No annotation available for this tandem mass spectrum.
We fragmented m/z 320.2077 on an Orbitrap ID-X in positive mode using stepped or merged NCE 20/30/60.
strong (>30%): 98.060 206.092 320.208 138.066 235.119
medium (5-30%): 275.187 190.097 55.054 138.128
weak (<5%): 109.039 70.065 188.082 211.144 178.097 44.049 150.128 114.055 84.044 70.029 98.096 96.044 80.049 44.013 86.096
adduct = [M+H]+
neutral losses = CH3NO (formamide (or NH3 + CO)) to 275.187; C5H11N (piperidine) to 235.119
formula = C16H25N5O2
rdbe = 7
groups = amide, tertiary amine, piperidine, pyrimidine
smiles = N1(C2(C(N)=O)CCN(c3nc(=O)cc(C)[nH]3)CC2)CCCCC1
